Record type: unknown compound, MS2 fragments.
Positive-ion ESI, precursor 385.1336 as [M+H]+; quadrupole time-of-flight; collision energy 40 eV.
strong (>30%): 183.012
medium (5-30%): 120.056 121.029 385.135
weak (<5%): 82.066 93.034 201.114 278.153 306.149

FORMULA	C19H20N4O3S
GROUPS	amide, benzene ring, pyridine, piperidine
SMILES	CS(=O)(=O)c1ccc(C(=O)N2CCC(c3nnc4ccccn34)CC2)cc1
NAME	1-(4-methanesulfonylbenzoyl)-4-{[1,2,4]triazolo[4,3-a]pyridin-3-yl}piperidine
